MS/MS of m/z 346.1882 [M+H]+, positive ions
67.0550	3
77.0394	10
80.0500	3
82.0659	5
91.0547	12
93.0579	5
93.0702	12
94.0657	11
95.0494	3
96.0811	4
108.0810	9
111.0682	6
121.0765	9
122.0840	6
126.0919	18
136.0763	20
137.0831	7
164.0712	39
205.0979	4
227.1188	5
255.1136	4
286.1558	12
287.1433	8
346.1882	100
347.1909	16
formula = C17H23N5O3
smiles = COC1CN(C(=O)c2cc(O)nc(C(C)C)c2)CC1c1cn(C)nn1
instrument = Bruker timsTOF Pro 2
collision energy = stepped 20/40/60 eV
ccs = 187.7
